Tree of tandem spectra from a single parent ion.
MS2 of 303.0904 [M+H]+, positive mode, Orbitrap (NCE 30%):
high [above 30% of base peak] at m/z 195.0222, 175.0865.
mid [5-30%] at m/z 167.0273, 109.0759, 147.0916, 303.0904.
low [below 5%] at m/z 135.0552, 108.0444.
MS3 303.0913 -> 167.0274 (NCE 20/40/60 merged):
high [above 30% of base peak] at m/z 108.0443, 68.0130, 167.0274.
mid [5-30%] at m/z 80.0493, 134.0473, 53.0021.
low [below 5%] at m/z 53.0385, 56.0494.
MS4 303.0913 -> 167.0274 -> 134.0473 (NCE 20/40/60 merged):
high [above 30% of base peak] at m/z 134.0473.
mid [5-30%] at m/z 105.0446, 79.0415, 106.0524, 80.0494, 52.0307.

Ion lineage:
C14H15N4O2S+ -(C7H8N2O)-> C7H7N2OS+ -(HS)-> C7H6N2O+
1. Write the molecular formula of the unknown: C14H14N4O2S
2. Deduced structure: Cc1ccnc(NC(=O)CC2CSc3nccc(=O)n32)c1
